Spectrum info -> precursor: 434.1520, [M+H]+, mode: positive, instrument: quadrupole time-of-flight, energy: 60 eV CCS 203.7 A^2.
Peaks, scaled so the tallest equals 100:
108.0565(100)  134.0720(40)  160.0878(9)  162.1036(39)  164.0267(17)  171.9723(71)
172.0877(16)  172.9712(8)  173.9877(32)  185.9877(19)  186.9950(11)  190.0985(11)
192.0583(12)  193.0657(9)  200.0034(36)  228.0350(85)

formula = C21H25Cl2N5O
smiles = C1CC(C(=O)NC2CCCN(c3ccc(Cl)cc3Cl)C2)CCN1c1cnccn1
name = N-[1-(2,4-dichlorophenyl)piperidin-3-yl]-1-(pyrazin-2-yl)piperidine-4-carboxamide
